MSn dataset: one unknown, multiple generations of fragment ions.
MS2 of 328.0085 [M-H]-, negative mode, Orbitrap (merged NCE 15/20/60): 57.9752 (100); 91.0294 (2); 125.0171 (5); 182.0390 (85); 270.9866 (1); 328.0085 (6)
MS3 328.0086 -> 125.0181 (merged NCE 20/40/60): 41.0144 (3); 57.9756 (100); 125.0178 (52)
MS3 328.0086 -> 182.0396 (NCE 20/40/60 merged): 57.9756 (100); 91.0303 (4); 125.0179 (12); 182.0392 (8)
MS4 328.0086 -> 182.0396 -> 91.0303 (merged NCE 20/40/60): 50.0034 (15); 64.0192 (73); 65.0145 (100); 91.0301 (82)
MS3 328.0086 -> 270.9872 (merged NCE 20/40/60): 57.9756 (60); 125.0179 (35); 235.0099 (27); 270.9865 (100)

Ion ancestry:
C13H12Cl2N3OS- -(C8H7Cl2NO)-> C5H5N2S-
C13H12Cl2N3OS- -(C6H4Cl2)-> C7H8N3OS- -(C2H5NOS)-> C5H3N2-
C13H12Cl2N3OS- -(C2H3NO)-> C11H9Cl2N2S-
1. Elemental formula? C13H13Cl2N3OS
2. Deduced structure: CNC(=O)C1=C(C)NC(=S)NC1c1ccc(Cl)cc1Cl
